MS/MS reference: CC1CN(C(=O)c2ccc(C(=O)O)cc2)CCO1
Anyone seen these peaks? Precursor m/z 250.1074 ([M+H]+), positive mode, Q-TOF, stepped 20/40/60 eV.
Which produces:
below 5%	93.035, 75.024
5-30%	250.108, 193.050, 121.029
above 30% of base peak	149.024
Collision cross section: 157.3
